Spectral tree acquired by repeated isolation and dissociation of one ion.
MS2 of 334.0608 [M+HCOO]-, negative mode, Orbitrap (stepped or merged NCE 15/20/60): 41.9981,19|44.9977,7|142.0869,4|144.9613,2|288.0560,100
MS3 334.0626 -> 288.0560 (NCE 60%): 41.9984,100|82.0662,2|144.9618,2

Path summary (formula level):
C14H18Cl2NO4- -(CH2O2)-> C13H16Cl2NO2-
MolecularFormula: C13H17Cl2NO2. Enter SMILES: CC(C)CC(CO)NC(=O)c1cc(Cl)cc(Cl)c1.
